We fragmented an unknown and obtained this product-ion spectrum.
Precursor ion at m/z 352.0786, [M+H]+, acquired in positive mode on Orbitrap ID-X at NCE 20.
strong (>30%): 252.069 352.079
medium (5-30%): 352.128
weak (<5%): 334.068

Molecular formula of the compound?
C15H17N3O3S2
2D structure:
c1csc(NC(=O)c2ccc(C)c(S(=O)(=O)N3CCCC3)c2)n1
